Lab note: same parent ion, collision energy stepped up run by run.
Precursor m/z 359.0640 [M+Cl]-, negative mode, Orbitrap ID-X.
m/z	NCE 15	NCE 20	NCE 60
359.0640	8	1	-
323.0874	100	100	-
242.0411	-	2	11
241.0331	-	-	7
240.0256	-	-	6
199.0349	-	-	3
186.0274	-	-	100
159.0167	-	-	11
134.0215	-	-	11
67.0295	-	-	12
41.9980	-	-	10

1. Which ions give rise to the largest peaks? 323.0874 C13H10F3N6O-; 67.0295 C3H3N2-
2. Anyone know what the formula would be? C13H11F3N6O
3. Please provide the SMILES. c1(C(F)(F)F)ccn2c(CNC(=O)Cn3ccnc3)nnc2c1
